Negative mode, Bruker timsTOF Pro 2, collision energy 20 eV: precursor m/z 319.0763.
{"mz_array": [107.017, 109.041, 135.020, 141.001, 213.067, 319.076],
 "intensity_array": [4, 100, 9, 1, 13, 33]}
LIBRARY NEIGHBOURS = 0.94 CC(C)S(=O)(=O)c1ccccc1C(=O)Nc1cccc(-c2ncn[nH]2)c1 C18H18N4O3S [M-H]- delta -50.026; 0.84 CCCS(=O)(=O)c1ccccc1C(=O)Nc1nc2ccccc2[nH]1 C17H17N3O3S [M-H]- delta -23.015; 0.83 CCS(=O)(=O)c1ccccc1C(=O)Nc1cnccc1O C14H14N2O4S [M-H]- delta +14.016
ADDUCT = [M-H]-
NEUTRAL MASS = 320.0831
CANDIDATE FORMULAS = C15H16N2O4S (+1.6 ppm), C12H14F2N2O6 (+4.9 ppm), C9H19Cl2FN4O3 (+5.5 ppm), C9H21ClN2O6S (+8.4 ppm); 78 CHNOPSFCl formulas within 10 ppm
FORMULA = C15H16N2O4S
FRAGMENTS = 213.067 C12H9N2O2-; 135.020 C6H3N2O2-; 109.041 C5H5N2O-
GROUPS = amide, sulfone, benzene ring, pyridine
SMILES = CC(C)S(=O)(=O)c1ccccc1C(=O)Nc1cccnc1O
